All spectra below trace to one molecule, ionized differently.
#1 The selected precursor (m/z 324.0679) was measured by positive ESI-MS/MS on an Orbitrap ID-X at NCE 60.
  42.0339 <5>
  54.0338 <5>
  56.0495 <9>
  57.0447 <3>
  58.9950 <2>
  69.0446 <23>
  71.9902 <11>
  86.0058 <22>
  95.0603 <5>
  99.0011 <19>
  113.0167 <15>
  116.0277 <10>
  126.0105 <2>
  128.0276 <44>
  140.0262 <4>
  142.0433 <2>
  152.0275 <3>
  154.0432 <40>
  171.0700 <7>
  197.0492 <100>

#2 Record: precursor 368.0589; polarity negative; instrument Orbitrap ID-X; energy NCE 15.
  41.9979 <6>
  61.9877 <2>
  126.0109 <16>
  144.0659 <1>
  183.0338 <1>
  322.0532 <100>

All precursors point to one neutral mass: 323.0606 from 324.0679 as [M+H]+; 323.0607 from 368.0589 as [M+HCOO]-.
{"formula": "C13H14ClN5OS", "fragments": "from the [M+HCOO]- precursor, 322.0532 C13H13ClN5OS-; 126.0109 C6H5ClN-; 41.9979 CNO-", "smiles": "Cc1nnc(N2CC(NC(=O)Nc3cccc(Cl)c3)C2)s1"}
